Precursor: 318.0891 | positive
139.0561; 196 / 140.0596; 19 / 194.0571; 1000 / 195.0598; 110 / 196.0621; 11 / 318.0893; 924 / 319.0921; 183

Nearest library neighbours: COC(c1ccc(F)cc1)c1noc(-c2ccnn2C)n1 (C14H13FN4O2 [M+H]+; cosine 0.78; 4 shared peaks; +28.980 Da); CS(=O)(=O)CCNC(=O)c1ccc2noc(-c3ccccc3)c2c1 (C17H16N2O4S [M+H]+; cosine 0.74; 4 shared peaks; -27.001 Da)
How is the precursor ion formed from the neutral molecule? [M+H]+
How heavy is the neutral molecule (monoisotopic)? 317.0812
Candidate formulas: C15H12FN3O4 (+2.0 ppm), C11H16F4NO3P (+4.5 ppm), C10H18F2NO6P (-6.8 ppm); 61 CHNOPSFCl formulas within 10 ppm
Molecular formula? C15H12FN3O4
Please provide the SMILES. COc1ccc(COC(=O)c2ccc3n[nH]c(=O)n3c2)cc1F
Name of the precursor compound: (3-fluoro-4-methoxyphenyl)methyl 3-oxo-2H,3H-[1,2,4]triazolo[4,3-a]pyridine-6-carboxylate
Instrument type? Bruker timsTOF Pro 2
Collision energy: 20 eV
Collision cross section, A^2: 180.1
